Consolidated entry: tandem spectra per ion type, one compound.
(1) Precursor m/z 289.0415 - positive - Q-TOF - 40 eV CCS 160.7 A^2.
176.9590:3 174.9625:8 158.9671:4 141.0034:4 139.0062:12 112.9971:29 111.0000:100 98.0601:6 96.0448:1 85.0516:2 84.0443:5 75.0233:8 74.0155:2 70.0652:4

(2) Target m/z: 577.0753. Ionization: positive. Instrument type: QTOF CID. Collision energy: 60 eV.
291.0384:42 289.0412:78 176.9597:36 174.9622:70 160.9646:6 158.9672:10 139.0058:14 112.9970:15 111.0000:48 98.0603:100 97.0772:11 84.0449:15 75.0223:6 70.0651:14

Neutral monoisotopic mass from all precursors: 288.0342 from 289.0415 as [M+H]+, 288.0340 from 577.0753 as [2M+H]+.
Chemical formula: C11H13ClN2O3S
Major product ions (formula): from the [M+H]+ precursor, 174.9625 C6H4ClO2S+; 111.0000 C6H4Cl+; 98.0601 C5H8NO+; 84.0443 C4H6NO+; 75.0233 C6H3+
Suggested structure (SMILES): O=C1CCC(CNS(=O)(=O)c2ccccc2Cl)N1
